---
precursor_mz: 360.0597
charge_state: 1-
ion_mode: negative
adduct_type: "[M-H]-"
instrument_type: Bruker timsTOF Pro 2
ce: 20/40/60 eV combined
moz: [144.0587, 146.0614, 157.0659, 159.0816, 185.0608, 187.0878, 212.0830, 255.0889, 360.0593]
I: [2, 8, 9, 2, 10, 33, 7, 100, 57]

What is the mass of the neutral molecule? 361.0667
Precursor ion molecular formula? C15H14N5O2S2-
Q: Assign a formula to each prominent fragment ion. 212.0830 C12H10N3O-, 187.0878 C11H11N2O-
Composition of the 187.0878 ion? C11H11N2O-
m/z 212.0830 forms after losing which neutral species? C3H4N2OS2
Write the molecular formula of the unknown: C15H15N5O2S2
In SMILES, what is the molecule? CSc1nnc(NC(=O)c2cc(-c3cc(C)cc(C)c3O)n[nH]2)s1
